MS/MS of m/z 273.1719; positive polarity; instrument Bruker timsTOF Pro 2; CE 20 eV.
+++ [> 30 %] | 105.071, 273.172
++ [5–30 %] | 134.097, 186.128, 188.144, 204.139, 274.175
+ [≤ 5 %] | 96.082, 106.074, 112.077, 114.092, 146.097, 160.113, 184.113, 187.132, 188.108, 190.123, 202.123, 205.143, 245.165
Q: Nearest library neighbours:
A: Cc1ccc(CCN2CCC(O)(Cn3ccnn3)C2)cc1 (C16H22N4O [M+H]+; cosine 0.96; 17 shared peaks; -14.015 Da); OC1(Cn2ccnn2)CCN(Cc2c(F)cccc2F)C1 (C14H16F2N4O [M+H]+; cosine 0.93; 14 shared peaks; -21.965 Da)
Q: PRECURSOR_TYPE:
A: [M+H]+
Q: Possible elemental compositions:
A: C13H25N2O2P (-2.7 ppm), C15H20N4O (+3.4 ppm), C8H17FN10 (+9.0 ppm), C12H24N4OS (-9.0 ppm); 11 CHNOPSFCl formulas within 10 ppm
Q: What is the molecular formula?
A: C15H20N4O
Q: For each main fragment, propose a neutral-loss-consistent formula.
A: 204.139 C13H18NO+, 186.128 C13H16N+, 105.071 C8H9+
Q: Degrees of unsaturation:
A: 8
Q: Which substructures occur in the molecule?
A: alcohol, tertiary amine, benzene ring, pyrrolidine
Q: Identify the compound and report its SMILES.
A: OC1(Cn2ccnn2)CCN(CCc2ccccc2)C1
